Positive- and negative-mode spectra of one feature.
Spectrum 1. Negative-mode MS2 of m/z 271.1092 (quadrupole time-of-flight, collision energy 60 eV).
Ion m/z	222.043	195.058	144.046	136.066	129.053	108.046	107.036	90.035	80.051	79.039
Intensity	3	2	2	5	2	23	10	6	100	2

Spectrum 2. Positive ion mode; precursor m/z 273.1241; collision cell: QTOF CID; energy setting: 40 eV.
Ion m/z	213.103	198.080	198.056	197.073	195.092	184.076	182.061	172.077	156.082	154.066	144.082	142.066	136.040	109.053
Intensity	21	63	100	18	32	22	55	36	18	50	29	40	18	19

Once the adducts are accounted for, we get 272.1165 from 271.1092 as [M-H]-; 272.1168 from 273.1241 as [M+H]+.
1. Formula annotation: C15H16N2O3
2. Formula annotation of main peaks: from the [M+H]+ precursor, 213.103 C13H13N2O+; 198.080 C12H10N2O+; 198.056 C12H8NO2+; 195.092 C13H11N2+; 109.053 C6H7NO+
3. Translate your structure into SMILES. COCc1cccc(NC(=O)c2ccn(C)c(=O)c2)c1
